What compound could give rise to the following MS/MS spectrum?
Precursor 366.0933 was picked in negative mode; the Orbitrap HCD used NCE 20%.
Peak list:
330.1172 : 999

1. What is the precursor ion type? [M+Cl]-
2. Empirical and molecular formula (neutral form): C16H15F2N5O
3. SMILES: FC(F)C1CC1C(=O)Nc1[nH]nc2c1c(-c1ccccc1)nn2C
